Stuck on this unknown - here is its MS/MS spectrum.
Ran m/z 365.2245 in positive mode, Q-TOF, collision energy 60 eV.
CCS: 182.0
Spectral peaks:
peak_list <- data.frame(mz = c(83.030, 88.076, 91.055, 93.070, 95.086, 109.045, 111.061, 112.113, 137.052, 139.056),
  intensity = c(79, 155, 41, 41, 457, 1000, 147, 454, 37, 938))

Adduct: [M+H]+
Formula: C20H29FN2O3
Smiles: C1CN(C2(C(C)NC(=O)Cc3cc(F)ccc3OC)CCCC2)CCO1
